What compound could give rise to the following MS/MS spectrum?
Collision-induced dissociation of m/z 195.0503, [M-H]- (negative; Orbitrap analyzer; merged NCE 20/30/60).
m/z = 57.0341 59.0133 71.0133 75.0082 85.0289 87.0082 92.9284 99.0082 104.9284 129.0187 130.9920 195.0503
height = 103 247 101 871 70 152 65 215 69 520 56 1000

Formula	C6H12O7
Smiles	C(=O)(O)C(O)C(O)C(O)C(O)CO
Name	gluconic acid
Reported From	Escherichia coli, Arabidopsis thaliana and 6 more
